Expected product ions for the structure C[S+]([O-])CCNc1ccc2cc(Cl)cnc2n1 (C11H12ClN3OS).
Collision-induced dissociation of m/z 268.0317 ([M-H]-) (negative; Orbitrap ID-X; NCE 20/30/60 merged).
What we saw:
77.006 14 C2H5OS-
177.022 13 C9H6ClN2-
178.017 60 C8H5ClN3-
191.025 19 C9H6ClN3-
204.033 100 C10H7ClN3-
268.031 80 C11H11ClN3OS-
